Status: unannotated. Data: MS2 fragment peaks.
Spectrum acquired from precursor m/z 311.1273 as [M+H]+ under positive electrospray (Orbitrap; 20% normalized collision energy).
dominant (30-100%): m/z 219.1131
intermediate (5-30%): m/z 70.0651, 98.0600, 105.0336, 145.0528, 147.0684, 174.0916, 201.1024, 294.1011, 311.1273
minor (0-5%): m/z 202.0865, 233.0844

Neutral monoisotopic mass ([M+H]+): 311.1273 - 1.0073 = 310.1200 Da
formula_candidates=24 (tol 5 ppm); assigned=C14H19ClN4O2; error=+1.2 ppm; rdbe=7
Product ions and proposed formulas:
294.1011 C14H17ClN3O2+, loss of ammonia (H3N)
219.1131 C12H15N2O2+, loss of C2H5ClN2
201.1024 C12H13N2O+, loss of C2H7ClN2O
147.0684 C6H12ClN2+, loss of C8H8N2O2
145.0528 C6H10ClN2+, loss of C8H10N2O2
105.0336 C7H5O+, loss of C7H15ClN4O; benzoyl
98.0600 C5H8NO+, loss of C9H12ClN3O
Can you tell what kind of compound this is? Benzenoids > Benzene and substituted derivatives > Benzoic acids and derivatives
Best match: Cl-amidine (C14H19ClN4O2), SMILES O=C(NC(CCCN=C(N)CCl)C(N)=O)c1ccccc1
